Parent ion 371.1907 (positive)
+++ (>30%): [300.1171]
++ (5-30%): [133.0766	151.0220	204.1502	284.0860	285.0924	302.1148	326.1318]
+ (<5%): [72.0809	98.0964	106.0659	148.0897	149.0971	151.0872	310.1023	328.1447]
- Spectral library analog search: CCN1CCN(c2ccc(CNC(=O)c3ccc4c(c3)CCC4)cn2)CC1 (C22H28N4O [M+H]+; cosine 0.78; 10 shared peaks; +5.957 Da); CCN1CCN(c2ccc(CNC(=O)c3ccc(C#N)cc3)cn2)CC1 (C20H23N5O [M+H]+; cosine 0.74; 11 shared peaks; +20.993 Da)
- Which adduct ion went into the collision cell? [M+H]+
- Molecule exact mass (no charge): 370.1827
- Which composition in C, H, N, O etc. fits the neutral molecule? C20H26N4OS
- Identify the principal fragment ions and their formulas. 300.1171 C16H18N3OS+, 284.0860 C15H14N3OS+, 151.0220 C8H7OS+
- Proposed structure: C(C)N1CCN(c2ccc(CNC(=O)c3ccc(SC)cc3)cn2)CC1
- Which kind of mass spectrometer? Bruker timsTOF Pro 2
- CE: 40 eV
- CCS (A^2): 201.9
